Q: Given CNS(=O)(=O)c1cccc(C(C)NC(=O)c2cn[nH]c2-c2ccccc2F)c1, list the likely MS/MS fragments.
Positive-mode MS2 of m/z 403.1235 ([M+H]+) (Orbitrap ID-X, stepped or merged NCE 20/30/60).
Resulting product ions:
79.054: 8 [C6H7+]
93.996: 7 [CH4NO2S+]
95.049: 3
103.054: 11 [C8H7+]
105.070: 34 [C8H9+]
121.065: 2
122.040: 3
134.096: 3
136.056: 2
162.035: 5
163.067: 12 [C9H8FN2+]
169.032: 8 [C8H9O2S+]
189.046: 59 [C10H6FN2O+]
198.058: 34 [C9H12NO2S+]
206.072: 100 [C10H9FN3O+]
403.123: 9 [C19H20FN4O3S+]
